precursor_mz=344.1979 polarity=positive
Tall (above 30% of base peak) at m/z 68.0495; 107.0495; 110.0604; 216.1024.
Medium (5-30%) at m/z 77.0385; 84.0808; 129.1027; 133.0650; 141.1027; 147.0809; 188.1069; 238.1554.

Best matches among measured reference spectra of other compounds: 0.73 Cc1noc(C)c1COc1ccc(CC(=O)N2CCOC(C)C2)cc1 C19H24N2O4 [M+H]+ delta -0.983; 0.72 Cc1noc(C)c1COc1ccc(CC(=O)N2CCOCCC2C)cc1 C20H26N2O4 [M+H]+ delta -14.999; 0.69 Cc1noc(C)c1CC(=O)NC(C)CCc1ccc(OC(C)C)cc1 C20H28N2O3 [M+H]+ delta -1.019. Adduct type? [M+H]+. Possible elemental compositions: C16H26FN3O4 (-0.3 ppm), C19H25N3O3 (+3.0 ppm), C19H25F4N (-4.9 ppm); 39 CHNOPSFCl formulas within 10 ppm. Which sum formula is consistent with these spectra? C19H25N3O3. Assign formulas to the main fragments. 216.1024 C13H14NO2+; 147.0809 C10H11O+; 133.0650 C9H9O+; 129.1027 C6H13N2O+; 110.0604 C6H8NO+; 107.0495 C7H7O+; 84.0808 C5H10N+; 68.0495 C4H6N+. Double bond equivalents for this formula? 9. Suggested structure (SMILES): Cc1noc(C)c1COc1ccc(CNC2CCCCNC2=O)cc1. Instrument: Bruker timsTOF Pro 2. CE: stepped 20/40/60 eV. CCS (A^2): 176.3.
